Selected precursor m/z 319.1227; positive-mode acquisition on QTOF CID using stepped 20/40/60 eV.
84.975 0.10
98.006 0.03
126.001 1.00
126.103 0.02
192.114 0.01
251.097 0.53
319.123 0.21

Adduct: [M+H]+
Formula: C15H18N4O2S
Rdbe: 9
Groups: amide; piperidine
Name: 3-(5-cyclopropyl-1,2,4-oxadiazol-3-yl)-1-(3-methyl-1,2-thiazole-4-carbonyl)piperidine
Smiles: Cc1nscc1C(=O)N1CCCC(c2noc(C3CC3)n2)C1
